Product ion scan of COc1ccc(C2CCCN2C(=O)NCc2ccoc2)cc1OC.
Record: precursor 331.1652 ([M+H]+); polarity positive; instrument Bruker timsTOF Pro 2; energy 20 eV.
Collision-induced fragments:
>30%	70.065 [C4H8N+]
5-30%	193.098 [C10H13N2O2+]	331.165 [C18H23N2O4+]	191.107 [C12H15O2+]	165.055
CCS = 176.6
